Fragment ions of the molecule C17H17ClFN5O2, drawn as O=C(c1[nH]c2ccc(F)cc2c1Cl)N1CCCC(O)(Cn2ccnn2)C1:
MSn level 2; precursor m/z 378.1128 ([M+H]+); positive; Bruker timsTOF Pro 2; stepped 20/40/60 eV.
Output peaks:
over 30%: 96.081 [C6H10N+] 195.997 [C9H4ClFNO+] | 5 to 30%: 140.991 168.001 [C8H4ClFN+] 183.125 209.104 [C9H13N4O2+] 378.114 [C17H18ClFN5O2+]
CCS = 186.7
